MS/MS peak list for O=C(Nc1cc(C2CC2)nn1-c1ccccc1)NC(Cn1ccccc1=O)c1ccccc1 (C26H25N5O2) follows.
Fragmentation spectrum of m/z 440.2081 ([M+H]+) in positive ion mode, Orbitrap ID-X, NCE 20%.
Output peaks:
x: [198.0915,226.0978,215.1182]
abundance: [100,77,73]
